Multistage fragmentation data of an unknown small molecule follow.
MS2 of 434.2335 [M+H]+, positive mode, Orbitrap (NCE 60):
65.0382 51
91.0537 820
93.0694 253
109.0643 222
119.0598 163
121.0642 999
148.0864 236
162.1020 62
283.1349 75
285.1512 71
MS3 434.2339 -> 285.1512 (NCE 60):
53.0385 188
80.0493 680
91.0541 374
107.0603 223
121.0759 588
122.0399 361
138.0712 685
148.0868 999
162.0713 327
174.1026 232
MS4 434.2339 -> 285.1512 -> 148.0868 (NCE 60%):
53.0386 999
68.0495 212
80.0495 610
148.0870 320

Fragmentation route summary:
C25H29FN5O+ -(C9H11NO)-> C16H18FN4+ -(C8H8FN)-> C8H10N3+
Q: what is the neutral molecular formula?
C25H28FN5O
Identify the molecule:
1-(2-FLUOROPHENYL)-4-{6-[(2-METHOXYPHENYL)METHYL]-5H,6H,7H,8H-PYRIDO[4,3-D]PYRIMIDIN-2-YL}PIPERAZINE
Deduced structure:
COc1ccccc1CN1CCc2nc(N3CCN(c4ccccc4F)CC3)ncc2C1
